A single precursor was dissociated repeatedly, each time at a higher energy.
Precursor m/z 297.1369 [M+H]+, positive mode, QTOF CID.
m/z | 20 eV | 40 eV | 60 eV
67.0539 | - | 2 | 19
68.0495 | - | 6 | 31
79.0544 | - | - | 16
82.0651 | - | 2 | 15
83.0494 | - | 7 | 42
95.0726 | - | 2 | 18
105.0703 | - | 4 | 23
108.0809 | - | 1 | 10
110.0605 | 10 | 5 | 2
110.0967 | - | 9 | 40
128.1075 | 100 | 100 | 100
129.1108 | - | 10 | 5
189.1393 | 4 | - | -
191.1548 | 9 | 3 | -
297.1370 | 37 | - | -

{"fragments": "128.1075 C7H14NO+, 110.0967 C7H12N+, 108.0809 C7H10N+, 105.0703 C8H9+, 95.0726 C6H9N+, 83.0494 C5H7O+, 82.0651 C5H8N+, 79.0544 C6H7+", "formula": "C15H21ClN2O2", "smiles": "O=C(CCN1CCC(CO)CC1)Nc1ccc(Cl)cc1"}
